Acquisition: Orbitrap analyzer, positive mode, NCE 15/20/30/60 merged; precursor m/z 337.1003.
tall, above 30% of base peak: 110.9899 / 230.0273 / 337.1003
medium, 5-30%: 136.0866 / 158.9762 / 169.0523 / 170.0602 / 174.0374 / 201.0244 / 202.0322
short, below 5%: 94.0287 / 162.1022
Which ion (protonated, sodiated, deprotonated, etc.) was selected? [M+H]+. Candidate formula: C19H16N2O2S. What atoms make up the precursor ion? C19H17N2O2S+. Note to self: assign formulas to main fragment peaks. 230.0273 C12H8NO2S+; 202.0322 C11H8NOS+; 110.9899 C5H3OS+. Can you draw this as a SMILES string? Cc1cccc(NC(=O)c2cccc(NC(=O)c3cccs3)c2)c1.
